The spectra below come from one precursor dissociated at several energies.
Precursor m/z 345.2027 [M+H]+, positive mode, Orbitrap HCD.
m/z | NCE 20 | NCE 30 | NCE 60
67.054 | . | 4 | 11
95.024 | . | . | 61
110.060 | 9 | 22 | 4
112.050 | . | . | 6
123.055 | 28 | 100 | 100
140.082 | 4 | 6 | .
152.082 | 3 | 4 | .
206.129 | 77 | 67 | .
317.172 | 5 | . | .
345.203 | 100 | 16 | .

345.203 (C17H25N6O2+) is most intense at low collision energy but is overtaken by 123.055 (C6H7N2O+) at high collision energy.
formula	C17H24N6O2
smiles	CCOc1nccnc1NC1CCN(C(=O)c2ccnn2CC)CC1
name	3-ETHOXY-N-[1-(1-ETHYL-1H-PYRAZOLE-5-CARBONYL)PIPERIDIN-4-YL]PYRAZIN-2-AMINE
